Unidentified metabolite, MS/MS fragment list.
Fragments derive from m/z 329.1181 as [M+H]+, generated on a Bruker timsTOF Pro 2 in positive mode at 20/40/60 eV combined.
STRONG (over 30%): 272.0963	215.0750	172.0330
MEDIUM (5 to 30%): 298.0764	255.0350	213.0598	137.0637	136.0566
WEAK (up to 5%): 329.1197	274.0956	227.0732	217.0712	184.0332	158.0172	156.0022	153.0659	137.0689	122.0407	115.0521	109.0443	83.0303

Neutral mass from [M+H]+: 329.1181 - 1.0073 = 328.1108 Da.
Mass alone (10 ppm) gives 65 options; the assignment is C14H18ClFN4O2, error +1.8 ppm, RDBE 7.
Candidate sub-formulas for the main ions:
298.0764 C13H14ClFN3O2+, loss of methylamine (CH5N)
272.0963 C12H16ClFN3O+, loss of C2H3NO
255.0350 C11H9ClFN2O2+, loss of C3H10N2
215.0750 C10H13ClFN2+, loss of C4H6N2O2
172.0330 C8H8ClFN+, loss of C6H11N3O2
137.0637 C8H8FN+, loss of C6H11ClN3O2
136.0566 C8H7FN+, loss of C6H12ClN3O2
The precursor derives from 1-{2-[4-(2-chloro-4-fluorophenyl)piperazin-1-yl]-2-oxoethyl}-3-methylurea (C14H18ClFN4O2), SMILES N1(C(=O)CNC(=O)NC)CCN(c2ccc(F)cc2Cl)CC1.
